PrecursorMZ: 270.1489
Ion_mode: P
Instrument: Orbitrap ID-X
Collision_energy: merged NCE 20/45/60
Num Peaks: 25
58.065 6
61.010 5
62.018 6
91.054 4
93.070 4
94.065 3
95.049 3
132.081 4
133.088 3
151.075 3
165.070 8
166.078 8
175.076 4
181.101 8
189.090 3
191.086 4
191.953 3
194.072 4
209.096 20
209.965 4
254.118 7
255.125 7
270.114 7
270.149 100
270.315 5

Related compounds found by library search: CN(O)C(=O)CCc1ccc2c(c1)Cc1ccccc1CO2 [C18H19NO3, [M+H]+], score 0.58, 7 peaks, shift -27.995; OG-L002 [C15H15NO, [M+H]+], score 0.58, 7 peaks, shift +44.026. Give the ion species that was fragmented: [M+H-H2O]+. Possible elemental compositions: C17H21NO3 (+0.2 ppm), C15H23F2NS (+0.9 ppm), C12H22ClN5O (+3.1 ppm), C11H22N5O2P (+3.7 ppm), C12H21F4NO2 (+4.7 ppm); 11 CHNOPSFCl formulas within 5 ppm. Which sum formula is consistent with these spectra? C17H21NO3. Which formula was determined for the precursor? C17H20NO2+. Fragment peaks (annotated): 255.125 C16H17NO2+; 254.118 C16H16NO2+; 209.096 C15H13O+; 181.101 C14H13+; 166.078 C13H10+; 165.070 C13H9+; 132.081 C9H10N+; 58.065 C3H8N+. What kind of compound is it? Amaryllidaceae alkaloids / Galanthamine-type amaryllidaceae alkaloids. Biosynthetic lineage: Alkaloids > Tyrosine alkaloids. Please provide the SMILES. COc1ccc2c3c1OC1CC(O)C=CC31CCN(C)C2. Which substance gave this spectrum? galanthamine.
